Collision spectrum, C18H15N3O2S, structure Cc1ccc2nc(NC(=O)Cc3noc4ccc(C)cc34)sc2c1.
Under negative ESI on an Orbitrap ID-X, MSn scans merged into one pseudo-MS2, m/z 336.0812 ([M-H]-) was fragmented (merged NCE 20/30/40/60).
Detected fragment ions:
**Less abundant [5-30%]** 136.023
**Abundant [30-100%]** 163.033, 336.080, 162.025, 146.060
